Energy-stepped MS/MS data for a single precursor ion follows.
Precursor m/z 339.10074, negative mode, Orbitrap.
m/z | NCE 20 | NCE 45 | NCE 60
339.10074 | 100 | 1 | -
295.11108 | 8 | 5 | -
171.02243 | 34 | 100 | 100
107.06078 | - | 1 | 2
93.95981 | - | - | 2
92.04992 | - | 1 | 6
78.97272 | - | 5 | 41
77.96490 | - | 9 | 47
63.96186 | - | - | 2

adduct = [M-H]-
fragments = 78.97272 HNO2S-, 77.96490 NO2S-
formula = C15H20N2O5S
smiles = O=S(N)(=O)c1ccc(NC(=O)CCC2CC(C)(C)OC2=O)cc1
